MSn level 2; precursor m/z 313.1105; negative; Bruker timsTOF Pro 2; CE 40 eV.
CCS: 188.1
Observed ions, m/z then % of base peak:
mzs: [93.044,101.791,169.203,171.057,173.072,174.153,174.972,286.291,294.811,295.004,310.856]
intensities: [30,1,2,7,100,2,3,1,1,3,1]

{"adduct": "[M-H]-", "neutral_mass": "314.1179", "formula": "C16H15FN4O2", "rdbe": "11", "groups": "amide, benzene ring, pyrazole", "smiles": "Cc1ccc(-c2ncco2)cc1NC(=O)c1cnn(CCF)c1"}
